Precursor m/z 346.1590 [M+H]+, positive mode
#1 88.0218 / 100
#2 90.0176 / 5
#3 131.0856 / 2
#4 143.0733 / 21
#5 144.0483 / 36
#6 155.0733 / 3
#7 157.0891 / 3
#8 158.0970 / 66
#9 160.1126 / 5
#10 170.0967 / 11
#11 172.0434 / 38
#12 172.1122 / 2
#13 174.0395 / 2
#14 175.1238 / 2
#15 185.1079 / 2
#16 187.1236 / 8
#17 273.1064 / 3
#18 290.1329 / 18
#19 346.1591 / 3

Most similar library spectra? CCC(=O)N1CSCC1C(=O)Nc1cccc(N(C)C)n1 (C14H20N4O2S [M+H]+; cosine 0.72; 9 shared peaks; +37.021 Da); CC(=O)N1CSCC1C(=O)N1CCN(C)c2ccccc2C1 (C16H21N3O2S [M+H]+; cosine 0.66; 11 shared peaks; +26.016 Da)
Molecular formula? C18H23N3O2S
Give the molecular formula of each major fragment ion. 290.1329 C15H20N3OS+; 187.1236 C12H15N2+; 172.0434 C7H10NO2S+; 160.1126 C11H14N+; 158.0970 C11H12N+; 144.0483 C6H10NOS+; 143.0733 C10H9N+; 88.0218 C3H6NS+
Structure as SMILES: CCC(=O)N1CSCC1C(=O)NCCc1c[nH]c2cc(C)ccc12
Instrument: Bruker timsTOF Pro 2
CE: stepped 20/40/60 eV
Collision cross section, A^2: 176.2
